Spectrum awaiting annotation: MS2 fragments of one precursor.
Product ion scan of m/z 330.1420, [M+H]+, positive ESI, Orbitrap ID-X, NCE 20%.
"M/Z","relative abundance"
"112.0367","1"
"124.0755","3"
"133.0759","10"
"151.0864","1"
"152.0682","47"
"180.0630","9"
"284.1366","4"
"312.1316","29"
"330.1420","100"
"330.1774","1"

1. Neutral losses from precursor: H2O (water) to 312.1316
2. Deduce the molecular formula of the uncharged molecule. C15H18F3N3O2
3. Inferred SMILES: CCc1ccnc(C(=O)NC2CCCN(CC(F)(F)F)C2=O)c1
